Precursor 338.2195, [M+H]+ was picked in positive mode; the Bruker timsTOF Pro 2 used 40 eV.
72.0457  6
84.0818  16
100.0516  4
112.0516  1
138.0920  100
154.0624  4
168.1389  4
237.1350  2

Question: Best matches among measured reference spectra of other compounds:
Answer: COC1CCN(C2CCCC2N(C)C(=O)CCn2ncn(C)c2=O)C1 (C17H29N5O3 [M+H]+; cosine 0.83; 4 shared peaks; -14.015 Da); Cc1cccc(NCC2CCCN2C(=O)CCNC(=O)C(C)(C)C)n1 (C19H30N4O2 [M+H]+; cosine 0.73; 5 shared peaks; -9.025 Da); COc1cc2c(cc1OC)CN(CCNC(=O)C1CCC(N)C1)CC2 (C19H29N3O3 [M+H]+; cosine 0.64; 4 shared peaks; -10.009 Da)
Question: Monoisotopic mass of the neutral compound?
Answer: 337.2114
Question: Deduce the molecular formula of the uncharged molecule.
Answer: C16H27N5O3
Question: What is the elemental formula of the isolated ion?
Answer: C16H28N5O3+
Question: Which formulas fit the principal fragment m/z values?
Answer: 168.1389 C10H18NO+; 154.0624 C6H8N3O2+; 138.0920 C8H12NO+; 100.0516 C3H6N3O+; 84.0818 C5H10N+; 72.0457 C3H6NO+
Question: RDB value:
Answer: 6
Question: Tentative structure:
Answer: COC1CCN(C2CCCC2NC(=O)CCn2ncn(C)c2=O)C1
